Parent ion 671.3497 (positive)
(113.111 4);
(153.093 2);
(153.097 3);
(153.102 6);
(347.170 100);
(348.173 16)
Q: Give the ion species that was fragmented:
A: [2M+Na]+
Q: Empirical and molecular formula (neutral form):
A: C15H24N4O4
Q: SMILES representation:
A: CC(C)(C)c1cc(NC(=O)C(=O)N2CCN(CCO)CC2)no1
Q: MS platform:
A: Bruker timsTOF Pro 2
Q: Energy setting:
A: 60 eV
Q: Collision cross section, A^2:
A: 270.1
